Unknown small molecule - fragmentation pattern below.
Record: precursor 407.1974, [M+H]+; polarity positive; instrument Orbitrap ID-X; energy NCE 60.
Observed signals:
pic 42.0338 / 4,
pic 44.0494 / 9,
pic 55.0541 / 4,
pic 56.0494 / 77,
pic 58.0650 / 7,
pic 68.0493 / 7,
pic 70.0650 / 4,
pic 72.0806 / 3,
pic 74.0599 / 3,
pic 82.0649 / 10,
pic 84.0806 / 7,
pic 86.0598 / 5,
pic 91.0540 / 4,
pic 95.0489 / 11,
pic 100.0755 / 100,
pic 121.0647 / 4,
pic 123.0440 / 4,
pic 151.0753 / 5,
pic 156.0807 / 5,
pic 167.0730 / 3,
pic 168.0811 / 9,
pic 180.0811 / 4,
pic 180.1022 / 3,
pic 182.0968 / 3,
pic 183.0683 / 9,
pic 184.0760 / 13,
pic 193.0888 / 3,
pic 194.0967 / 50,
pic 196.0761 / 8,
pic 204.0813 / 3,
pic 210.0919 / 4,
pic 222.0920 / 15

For [M+H]+ the neutral molecule weighs 407.1974 - 1.0073 = 406.1901.
The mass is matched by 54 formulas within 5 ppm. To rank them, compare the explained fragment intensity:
C24H26N2O4 +2.1 ppm, 100%
C17H26N8O2S +0.4 ppm, 99%
C21H27FN2O5 -0.7 ppm, 96%
Final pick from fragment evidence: C24H26N2O4, at +2.1 ppm, RDBE 13.
Peak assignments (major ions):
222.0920 C15H12NO+, loss of C9H15NO3
194.0967 C14H12N+, loss of C10H15NO4
184.0760 C12H10NO+, loss of C12H17NO3
183.0683 C12H9NO+, loss of C12H18NO3
168.0811 C12H10N+, loss of C12H17NO4
100.0755 C5H10NO+, loss of C19H17NO3
95.0489 C6H7O+, loss of C18H20N2O3
82.0649 C5H8N+, loss of C19H19NO4
56.0494 C3H6N+, loss of C21H21NO4
Explained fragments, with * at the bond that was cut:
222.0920 *CC(*)COc1cccc2[nH]c3ccccc3c12
184.0760 *Oc1cccc2[nH]c3ccccc3c12
183.0683 *Oc1cccc2[nH]c3ccccc3c12
168.0811 *c1cccc2[nH]c3ccccc3c12
Best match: carvedilol (C24H26N2O4), SMILES COc1ccccc1OCCNCC(O)COc1cccc2[nH]c3ccccc3c12
Which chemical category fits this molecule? Carbazoles
